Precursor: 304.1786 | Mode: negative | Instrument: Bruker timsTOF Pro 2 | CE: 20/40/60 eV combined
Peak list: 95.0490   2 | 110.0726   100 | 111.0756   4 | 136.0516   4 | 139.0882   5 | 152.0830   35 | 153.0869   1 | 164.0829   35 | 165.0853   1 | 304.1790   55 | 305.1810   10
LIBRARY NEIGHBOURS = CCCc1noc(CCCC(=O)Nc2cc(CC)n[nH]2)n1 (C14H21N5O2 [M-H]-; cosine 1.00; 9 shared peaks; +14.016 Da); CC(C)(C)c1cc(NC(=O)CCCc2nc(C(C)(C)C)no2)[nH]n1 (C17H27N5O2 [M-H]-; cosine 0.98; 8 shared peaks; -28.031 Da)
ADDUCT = [M-H]-
NEUTRAL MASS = 305.1852
FORMULA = C15H23N5O2
SMILES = c1(CC)cc(NC(=O)CCCc2nc(C(C)(C)C)no2)[nH]n1
NAME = 4-(3-tert-butyl-1,2,4-oxadiazol-5-yl)-N-(3-ethyl-1H-pyrazol-5-yl)butanamide
